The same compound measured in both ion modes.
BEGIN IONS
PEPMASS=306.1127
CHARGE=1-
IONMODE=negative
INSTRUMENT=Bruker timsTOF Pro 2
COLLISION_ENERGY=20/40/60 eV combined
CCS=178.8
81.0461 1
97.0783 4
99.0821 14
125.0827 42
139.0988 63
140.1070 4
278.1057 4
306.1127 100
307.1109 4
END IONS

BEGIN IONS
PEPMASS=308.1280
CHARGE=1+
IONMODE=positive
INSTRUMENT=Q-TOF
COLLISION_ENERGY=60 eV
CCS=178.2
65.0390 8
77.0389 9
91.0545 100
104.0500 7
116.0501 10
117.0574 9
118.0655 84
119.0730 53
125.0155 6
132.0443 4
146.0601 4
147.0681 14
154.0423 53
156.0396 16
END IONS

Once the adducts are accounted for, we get 307.1200 from 306.1127 as [M-H]-, 307.1207 from 308.1280 as [M+H]+.
Formula: C14H18ClN5O. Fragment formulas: from the [M-H]- precursor, 139.0988 C6H11N4-; 125.0827 C5H9N4-. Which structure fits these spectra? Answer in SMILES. Cc1ccc(NC(=O)Cn2nnnc2C(C)(C)C)c(Cl)c1. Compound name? 2-(5-tert-butyl-1H-1,2,3,4-tetrazol-1-yl)-N-(2-chloro-4-methylphenyl)acetamide.
